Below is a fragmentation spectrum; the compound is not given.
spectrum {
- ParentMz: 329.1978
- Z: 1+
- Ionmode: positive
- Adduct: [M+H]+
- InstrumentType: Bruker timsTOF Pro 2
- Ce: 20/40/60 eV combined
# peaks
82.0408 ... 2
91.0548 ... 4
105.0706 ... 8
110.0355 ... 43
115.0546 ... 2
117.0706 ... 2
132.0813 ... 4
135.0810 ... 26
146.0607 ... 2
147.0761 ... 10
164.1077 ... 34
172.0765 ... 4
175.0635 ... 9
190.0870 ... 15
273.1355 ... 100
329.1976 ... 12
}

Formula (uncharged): C18H24N4O2
Connectivity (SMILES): COc1cccc2c1CCN(C(=O)Nc1cnn(C(C)(C)C)c1)C2
